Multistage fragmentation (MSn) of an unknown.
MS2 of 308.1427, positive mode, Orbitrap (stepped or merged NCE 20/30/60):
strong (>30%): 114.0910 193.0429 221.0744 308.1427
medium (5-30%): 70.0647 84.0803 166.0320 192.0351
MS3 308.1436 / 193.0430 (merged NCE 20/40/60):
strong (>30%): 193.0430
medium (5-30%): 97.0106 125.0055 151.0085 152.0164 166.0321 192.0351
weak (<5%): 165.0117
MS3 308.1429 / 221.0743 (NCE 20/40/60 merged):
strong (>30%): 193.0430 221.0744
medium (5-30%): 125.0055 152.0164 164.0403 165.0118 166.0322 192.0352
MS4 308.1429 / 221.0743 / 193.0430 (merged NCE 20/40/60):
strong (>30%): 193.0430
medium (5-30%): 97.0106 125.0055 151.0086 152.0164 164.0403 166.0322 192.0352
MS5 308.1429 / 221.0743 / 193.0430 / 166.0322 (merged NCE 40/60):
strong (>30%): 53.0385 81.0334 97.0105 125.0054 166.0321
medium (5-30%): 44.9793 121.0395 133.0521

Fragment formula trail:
C15H22N3O2S+, minus C6H13NO gives C9H9N2OS+
C15H22N3O2S+, minus C4H9NO gives C11H13N2OS+, minus C2H4 gives C9H9N2OS+, minus CHN gives C8H8NOS+
Precursor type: [M+H]+
Q: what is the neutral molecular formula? C15H21N3O2S
What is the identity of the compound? 6-ethoxy-N-(2-morpholinoethyl)benzo[d]thiazol-2-amine
Can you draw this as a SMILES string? CCOc1ccc2nc(NCCN3CCOCC3)sc2c1
